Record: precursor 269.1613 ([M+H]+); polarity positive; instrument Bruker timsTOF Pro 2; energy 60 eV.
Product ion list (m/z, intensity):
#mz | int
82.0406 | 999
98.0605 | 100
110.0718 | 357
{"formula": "C12H20N4O3", "groups": "carboxylic acid, methoxy, tertiary amine, pyrrolidine", "smiles": "CCn1ncc(CN2CCCC2(COC)C(=O)O)n1"}
